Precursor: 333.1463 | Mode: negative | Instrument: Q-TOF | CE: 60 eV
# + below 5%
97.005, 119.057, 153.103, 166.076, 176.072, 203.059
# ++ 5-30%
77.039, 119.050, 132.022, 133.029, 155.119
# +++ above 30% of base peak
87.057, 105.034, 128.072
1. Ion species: [M-H]-
2. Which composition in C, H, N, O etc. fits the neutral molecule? C17H22N2O5
3. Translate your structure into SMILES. CN(CC(=O)N1CCCC(C(=O)O)C1)C(=O)Cc1ccc(O)cc1
4. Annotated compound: 1-{2-[2-(4-hydroxyphenyl)-N-methylacetamido]acetyl}piperidine-3-carboxylic acid
